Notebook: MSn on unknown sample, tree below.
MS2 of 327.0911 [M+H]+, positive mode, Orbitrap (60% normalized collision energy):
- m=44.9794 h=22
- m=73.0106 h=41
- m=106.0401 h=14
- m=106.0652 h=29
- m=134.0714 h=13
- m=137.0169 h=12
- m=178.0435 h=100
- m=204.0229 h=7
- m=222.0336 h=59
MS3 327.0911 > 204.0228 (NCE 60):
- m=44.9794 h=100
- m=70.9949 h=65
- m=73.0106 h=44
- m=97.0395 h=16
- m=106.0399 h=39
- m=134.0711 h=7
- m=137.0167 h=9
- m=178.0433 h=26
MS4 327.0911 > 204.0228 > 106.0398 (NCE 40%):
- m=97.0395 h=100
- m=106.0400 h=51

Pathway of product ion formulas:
C16H15N4O2S+ -(C7H9NO)-> C9H6N3OS+
- Based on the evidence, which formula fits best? C16H14N4O2S
- Proposed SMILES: Cc1nc(-c2ncccn2)sc1C(=O)OC(C)c1ccncc1
